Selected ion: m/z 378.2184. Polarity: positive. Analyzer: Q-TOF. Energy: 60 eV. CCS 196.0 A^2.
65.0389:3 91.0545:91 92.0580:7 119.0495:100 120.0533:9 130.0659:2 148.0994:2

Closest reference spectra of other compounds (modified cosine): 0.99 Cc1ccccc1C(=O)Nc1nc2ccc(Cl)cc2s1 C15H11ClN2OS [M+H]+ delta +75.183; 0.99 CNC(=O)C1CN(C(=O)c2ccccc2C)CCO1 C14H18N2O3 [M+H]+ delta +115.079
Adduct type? [M+H]+
Which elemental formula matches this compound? C23H27N3O2
Identify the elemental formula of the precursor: C23H28N3O2+
Annotate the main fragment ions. 119.0495 C8H7O+; 91.0545 C7H7+
Compound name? 4-{1-[1-(4-methylbenzoyl)piperidine-3-carbonyl]pyrrolidin-2-yl}pyridine
Please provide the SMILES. c1(C)ccc(C(=O)N2CCCC(C(=O)N3CCCC3c3ccncc3)C2)cc1
